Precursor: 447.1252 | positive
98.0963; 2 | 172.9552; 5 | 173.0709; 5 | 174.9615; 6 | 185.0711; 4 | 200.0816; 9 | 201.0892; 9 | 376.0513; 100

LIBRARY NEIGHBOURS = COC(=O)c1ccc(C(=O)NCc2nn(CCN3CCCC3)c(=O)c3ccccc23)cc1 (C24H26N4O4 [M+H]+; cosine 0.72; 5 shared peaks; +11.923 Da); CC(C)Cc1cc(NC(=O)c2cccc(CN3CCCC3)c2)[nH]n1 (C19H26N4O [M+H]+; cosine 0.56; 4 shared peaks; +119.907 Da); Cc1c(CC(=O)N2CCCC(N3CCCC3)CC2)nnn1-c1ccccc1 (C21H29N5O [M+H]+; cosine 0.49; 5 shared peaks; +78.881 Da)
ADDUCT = [M+H]+
FORMULA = C21H23ClN4O3S
SMILES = O=c1c2ccccc2c(CNS(=O)(=O)c2cccc(Cl)c2)nn1CCN1CCCC1
INSTRUMENT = Orbitrap ID-X
COLLISION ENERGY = 45% (normalized)
